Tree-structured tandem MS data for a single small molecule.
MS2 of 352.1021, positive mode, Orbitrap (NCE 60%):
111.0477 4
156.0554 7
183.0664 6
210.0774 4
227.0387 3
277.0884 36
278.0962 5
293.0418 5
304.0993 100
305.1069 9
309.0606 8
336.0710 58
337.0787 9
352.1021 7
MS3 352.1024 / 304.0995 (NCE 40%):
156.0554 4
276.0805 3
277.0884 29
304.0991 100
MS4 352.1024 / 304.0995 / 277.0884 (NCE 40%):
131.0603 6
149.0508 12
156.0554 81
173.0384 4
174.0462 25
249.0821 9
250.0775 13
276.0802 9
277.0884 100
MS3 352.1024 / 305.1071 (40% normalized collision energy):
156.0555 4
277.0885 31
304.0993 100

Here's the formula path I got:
C18H15FN5S+, minus CH4S gives C17H11FN5+, minus CHN gives C16H10FN4+
C18H15FN5S+, minus CH3S gives C17H12FN5+
adduct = [M+H]+
formula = C18H14FN5S
smiles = CSc1nn(-c2ccccc2)c2ncnc(Nc3ccc(F)cc3)c12
